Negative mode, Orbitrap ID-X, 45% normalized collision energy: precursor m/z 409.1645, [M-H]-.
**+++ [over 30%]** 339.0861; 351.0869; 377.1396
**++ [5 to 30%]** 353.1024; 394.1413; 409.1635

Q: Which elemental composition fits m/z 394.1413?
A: C23H22O6-
Q: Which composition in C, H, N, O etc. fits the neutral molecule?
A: C24H26O6
Q: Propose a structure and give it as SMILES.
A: COc1c(O)cc2oc3cc4c(c(O)c3c(=O)c2c1CC=C(C)C)CCC(C)(C)O4
Q: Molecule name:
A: 3-isomangostin
